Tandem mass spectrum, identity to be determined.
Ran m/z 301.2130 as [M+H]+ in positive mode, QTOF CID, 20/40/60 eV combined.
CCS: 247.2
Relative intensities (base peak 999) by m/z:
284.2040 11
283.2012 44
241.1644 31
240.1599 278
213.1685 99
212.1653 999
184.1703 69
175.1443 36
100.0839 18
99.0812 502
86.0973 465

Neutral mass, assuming [M+H]+: 301.2130 - 1.0073 = 300.2057 Da.
Candidates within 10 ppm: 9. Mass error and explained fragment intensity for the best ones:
C15H28N2O4 +2.7 ppm, 94%
C13H25FN6O -5.5 ppm, 41%
C8H25FN8O3 +7.9 ppm, 32%
Best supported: C15H28N2O4, mass error +2.7 ppm, RDBE 3.
Taking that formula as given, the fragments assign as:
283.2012 C15H27N2O3+, loss of water (H2O)
240.1599 C13H22NO3+, loss of C2H7NO
212.1653 C12H22NO2+, loss of C3H7NO2
184.1703 C11H22NO+, loss of C4H7NO3
175.1443 C8H19N2O2+, loss of C7H10O2
99.0812 C6H11O+, loss of C9H18N2O3
86.0973 C5H12N+, loss of C10H17NO4; leucine/isoleucine immonium
On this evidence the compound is (2S)-2-[(3,5-dimethyloxolan-2-yl)formamido]-N-(2-hydroxyethyl)-4-methylpentanamide (C15H28N2O4), SMILES CC(C)CC(NC(=O)C1OC(C)CC1C)C(=O)NCCO.
